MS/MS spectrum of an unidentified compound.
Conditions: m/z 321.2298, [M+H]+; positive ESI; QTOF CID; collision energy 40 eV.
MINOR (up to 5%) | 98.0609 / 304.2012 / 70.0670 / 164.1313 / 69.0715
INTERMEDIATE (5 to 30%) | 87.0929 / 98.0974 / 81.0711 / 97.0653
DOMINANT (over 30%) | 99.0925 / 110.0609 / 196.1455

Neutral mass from [M+H]+: 321.2298 - 1.0073 = 320.2225 Da.
formula_candidates=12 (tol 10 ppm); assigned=C17H28N4O2; error=+4.1 ppm; rdbe=6
So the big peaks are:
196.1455 C10H18N3O+, loss of C7H11NO
110.0609 C6H8NO+, loss of C11H21N3O
99.0925 C5H11N2+, loss of C12H18N2O2
98.0974 C6H12N+, loss of C11H17N3O2
87.0929 C4H11N2+, loss of C13H18N2O2
Matched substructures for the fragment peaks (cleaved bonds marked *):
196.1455 *N1CCN(Cc2nc(C)c(C)o2)CC1
110.0609 *Cc1nc(C)c(C)o1
99.0925 *CN1CCN(*)CC1
98.0974 *C1(CN)CCCC1
Annotated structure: 1-(1-{4-[(4,5-dimethyl-1,3-oxazol-2-yl)methyl]piperazine-1-carbonyl}cyclopentyl)methanamine (C17H28N4O2), C1CCCC1(CN)C(=O)N1CCN(Cc2nc(C)c(C)o2)CC1
